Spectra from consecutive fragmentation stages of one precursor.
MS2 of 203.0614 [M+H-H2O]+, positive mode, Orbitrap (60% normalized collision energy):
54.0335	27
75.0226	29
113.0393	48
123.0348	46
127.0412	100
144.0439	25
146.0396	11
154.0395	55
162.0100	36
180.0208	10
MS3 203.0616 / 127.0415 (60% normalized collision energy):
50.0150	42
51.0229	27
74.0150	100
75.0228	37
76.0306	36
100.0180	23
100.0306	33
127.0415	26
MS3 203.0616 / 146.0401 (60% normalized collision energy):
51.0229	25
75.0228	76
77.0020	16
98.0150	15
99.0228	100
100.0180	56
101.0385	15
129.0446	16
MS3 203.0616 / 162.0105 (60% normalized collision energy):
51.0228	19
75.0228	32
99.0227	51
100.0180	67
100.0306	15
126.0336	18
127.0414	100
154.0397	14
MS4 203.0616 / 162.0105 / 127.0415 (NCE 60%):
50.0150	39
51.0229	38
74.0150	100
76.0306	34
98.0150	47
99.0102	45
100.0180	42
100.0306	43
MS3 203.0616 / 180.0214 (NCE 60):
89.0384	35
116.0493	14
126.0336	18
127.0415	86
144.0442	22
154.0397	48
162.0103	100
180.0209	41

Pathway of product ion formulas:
C11H8FN2O+, minus C2H3NO gives C9H5FN+
1. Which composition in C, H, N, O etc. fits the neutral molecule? C11H9FN2O2
2. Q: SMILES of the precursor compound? Cc1cn(-c2ccc(F)cc2)nc1C(=O)O
